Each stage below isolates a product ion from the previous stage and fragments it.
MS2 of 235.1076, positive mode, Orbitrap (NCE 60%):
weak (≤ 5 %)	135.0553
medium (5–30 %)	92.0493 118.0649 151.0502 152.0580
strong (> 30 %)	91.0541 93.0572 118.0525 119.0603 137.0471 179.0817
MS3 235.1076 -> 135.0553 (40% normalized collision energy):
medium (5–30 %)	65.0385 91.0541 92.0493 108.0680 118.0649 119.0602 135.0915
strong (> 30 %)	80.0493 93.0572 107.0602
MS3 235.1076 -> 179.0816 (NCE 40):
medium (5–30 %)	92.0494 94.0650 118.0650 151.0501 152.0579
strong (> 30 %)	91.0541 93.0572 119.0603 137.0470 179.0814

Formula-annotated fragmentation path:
C12H15N2O3+ -(C5H8O2)-> C7H7N2O+
C12H15N2O3+ -(C3H4O)-> C9H11N2O2+
Adduct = [M+H]+
Formula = C12H14N2O3
Smiles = CC1Nc2ccc(C(=O)O)cc2NC(=O)C1C
